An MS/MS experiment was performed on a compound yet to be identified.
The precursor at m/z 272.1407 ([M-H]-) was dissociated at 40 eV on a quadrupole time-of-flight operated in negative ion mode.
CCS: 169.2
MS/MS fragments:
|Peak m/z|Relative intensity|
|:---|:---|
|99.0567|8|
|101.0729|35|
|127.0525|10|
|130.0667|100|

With [M-H]- as the ion type, we get M = 272.1407 + 1.0073 = 273.1480.
For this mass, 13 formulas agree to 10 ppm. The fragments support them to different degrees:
C15H19N3O2 +0.9 ppm, 100%
C12H20FN3O3 -3.3 ppm, 35%
C8H16FN9O +6.6 ppm, 93%
C13H18F3N3 +9.9 ppm, 65%
m/z 127.0525 is explained by C15H19N3O2 as C5H7N2O2-; no subformula of C8H16FN9O matches it.
The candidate C15H19N3O2 wins on explained fragment intensity; error +0.9 ppm, RDBE 8.
Which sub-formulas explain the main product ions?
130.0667 C9H8N-, loss of C6H10N2O2
127.0525 C5H7N2O2-, loss of C10H11N
101.0729 C4H9N2O-, loss of C11H9NO
99.0567 C4H7N2O-, loss of C11H11NO
These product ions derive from CCNC(=O)CNC(=O)Cn1cc(C)c2ccccc21, molecular formula C15H19N3O2.
